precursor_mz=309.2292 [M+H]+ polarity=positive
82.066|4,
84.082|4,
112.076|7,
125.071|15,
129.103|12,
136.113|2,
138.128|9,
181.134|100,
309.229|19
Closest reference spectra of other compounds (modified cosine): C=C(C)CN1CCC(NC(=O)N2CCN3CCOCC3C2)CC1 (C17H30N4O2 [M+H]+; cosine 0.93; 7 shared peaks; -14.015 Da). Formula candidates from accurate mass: C9H28N10S (0.0 ppm), C16H28N4O2 (+2.3 ppm), C15H33ClN2O2 (-3.7 ppm), C11H29ClN8 (+5.0 ppm), C13H32N4O2S (-8.7 ppm); 10 CHNOPSFCl formulas within 10 ppm. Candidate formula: C16H28N4O2. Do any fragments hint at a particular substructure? 84.082 = tetrahydropyridinium (piperidine type). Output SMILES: C=C(C)CN1CCC(NC(=O)N2CCC(C(N)=O)CC2)CC1. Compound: N1-[1-(2-methylprop-2-en-1-yl)piperidin-4-yl]piperidine-1,4-dicarboxamide. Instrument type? Bruker timsTOF Pro 2. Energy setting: stepped 20/40/60 eV. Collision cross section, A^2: 172.9.
